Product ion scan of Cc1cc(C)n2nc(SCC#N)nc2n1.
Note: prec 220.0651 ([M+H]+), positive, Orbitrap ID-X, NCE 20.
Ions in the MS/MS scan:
220.0653 999
193.0545 44
180.0465 756
149.0823 201
